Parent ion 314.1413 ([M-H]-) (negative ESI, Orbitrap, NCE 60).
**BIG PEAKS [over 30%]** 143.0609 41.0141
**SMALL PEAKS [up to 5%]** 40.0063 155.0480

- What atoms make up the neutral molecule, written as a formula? C19H17N5
- What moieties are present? aniline nitrogen, nitrile, guanidine, benzene ring, pyridine
- Write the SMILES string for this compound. CC(N=C(NC#N)Nc1cccc2ncccc12)c1ccccc1
